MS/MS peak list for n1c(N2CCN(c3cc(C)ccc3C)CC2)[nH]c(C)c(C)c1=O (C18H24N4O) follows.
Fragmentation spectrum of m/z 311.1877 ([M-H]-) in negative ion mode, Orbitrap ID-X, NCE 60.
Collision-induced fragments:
(164.082,71)
(120.081,100)
(67.030,62)
